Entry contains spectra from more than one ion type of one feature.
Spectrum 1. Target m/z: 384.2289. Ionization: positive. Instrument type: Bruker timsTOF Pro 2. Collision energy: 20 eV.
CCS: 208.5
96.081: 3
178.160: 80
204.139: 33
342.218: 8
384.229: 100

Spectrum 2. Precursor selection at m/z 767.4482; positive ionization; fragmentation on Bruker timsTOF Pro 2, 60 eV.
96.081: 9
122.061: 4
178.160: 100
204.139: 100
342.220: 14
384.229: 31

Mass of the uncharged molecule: 383.2216 from 384.2289 as [M+H]+; 383.2205 from 767.4482 as [2M+H]+.
Question: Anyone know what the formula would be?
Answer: C22H29N3O3
Question: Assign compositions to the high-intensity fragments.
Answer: from the [M+H]+ precursor, 342.218 C20H28N3O2+, 204.139 C13H18NO+, 178.160 C12H20N+
Question: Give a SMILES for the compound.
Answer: COc1cc(NC(=O)c2cc(C)n(C3CCCCC3)c2C)ccc1NC(C)=O
Question: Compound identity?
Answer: 1-cyclohexyl-N-(4-acetamido-3-methoxyphenyl)-2,5-dimethyl-1H-pyrrole-3-carboxamide
